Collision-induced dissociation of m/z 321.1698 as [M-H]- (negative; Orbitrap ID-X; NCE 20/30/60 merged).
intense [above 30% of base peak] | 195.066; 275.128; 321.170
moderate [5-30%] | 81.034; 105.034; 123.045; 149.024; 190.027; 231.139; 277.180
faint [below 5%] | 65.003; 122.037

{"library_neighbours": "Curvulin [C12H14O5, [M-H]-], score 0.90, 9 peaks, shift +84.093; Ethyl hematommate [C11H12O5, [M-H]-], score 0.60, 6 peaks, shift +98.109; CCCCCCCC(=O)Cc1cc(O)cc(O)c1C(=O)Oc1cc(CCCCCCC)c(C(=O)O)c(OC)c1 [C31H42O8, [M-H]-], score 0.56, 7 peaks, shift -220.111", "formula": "C18H26O5", "precursor_ion": "C18H25O5-", "fragments": "275.128 C16H19O4-; 231.139 C15H19O2-; 195.066 C10H11O4-", "neutral_losses": "C2H6O (ethanol) to 275.128", "groups": "ester, ketone, phenol, benzene ring", "name": "Cytosporone b", "smiles": "CCCCCCCC(=O)c1c(O)cc(O)cc1CC(=O)OCC", "main_family": "Diaporthaceae"}
